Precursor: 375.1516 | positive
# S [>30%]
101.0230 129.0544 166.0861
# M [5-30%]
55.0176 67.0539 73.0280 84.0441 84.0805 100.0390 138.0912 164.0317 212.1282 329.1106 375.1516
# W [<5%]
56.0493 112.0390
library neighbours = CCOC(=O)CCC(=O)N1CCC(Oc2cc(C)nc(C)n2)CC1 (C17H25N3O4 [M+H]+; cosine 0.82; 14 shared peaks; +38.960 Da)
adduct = [M+H]+
candidate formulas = C17H24ClF5O (+2.0 ppm), C17H21F3N2O4 (-2.7 ppm), C14H21F2N6O2P (+3.1 ppm); 49 CHNOPSFCl formulas within 5 ppm
formula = C17H21F3N2O4
fragments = 329.1106 C15H16F3N2O3+, 166.0861 C9H12NO2+, 129.0544 C6H9O3+, 101.0230 C4H5O3+, 84.0805 C5H10N+
rdbe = 7
groups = ester; amide; pyridine; piperidine; trifluoromethyl
smiles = CCOC(=O)CCC(=O)N1CCC(Oc2ccc(C(F)(F)F)cn2)CC1
instrument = Orbitrap ID-X
collision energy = merged NCE 20/30/60
